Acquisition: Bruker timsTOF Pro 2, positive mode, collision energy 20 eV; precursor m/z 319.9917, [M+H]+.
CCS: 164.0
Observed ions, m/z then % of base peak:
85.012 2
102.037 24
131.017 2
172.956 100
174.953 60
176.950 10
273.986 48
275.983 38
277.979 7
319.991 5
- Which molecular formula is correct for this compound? C12H11Cl2NO3S
- Annotate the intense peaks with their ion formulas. 273.986 C11H10Cl2NOS+, 172.956 C7H3Cl2O+, 102.037 C4H8NS+
- Suggested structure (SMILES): O=C(NC1(C(=O)O)CCSC1)c1cc(Cl)ccc1Cl
